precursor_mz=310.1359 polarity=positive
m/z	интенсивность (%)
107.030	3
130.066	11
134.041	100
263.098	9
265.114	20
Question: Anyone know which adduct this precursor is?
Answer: [M+H]+
Question: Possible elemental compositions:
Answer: C9H19N5O7 (+0.6 ppm), C18H16FN3O (+2.9 ppm), C10H15N9O3 (-3.8 ppm), C12H21ClFN3O3 (+10.0 ppm); 33 CHNOPSFCl formulas within 10 ppm
Question: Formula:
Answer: C18H16FN3O
Question: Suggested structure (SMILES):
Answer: c12ccccc1CC(C(N)=O)N(Cc1cc(C#N)ccc1F)C2
Question: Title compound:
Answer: (3S)-2-[(5-cyano-2-fluorophenyl)methyl]-1,2,3,4-tetrahydroisoquinoline-3-carboxamide
Question: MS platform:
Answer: Bruker timsTOF Pro 2
Question: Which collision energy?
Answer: 40 eV
Question: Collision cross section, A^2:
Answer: 172.8
